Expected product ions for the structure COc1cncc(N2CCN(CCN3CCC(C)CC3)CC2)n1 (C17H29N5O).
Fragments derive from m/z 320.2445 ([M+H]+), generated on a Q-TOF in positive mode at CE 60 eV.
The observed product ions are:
Product m/z;RelativeIntensity;assignment
126.1284;100.0;C8H16N+
177.0780;56.0;C8H9N4O+
108.0688;54.5;C6H8N2+
84.0810;50.1;C5H10N+
163.0746;28.9;C8H9N3O+
192.1003;27.8;C9H12N4O+
164.0815;19.3;C8H10N3O+
109.0408;15.7;C5H5N2O+
135.0796;14.1;
191.0928;11.9;C9H11N4O+
150.0669;11.7;C7H8N3O+
178.0985;9.7;C9H12N3O+
69.0701;9.5;C5H9+
107.0609;8.4;C6H7N2+
137.0607;7.8;C6H7N3O+
152.0828;7.5;C7H10N3O+
134.0715;7.5;C7H8N3+
81.0588;7.0;C5H7N+
149.0605;7.0;C7H7N3O+
109.0651;6.9;
CCS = 180.0
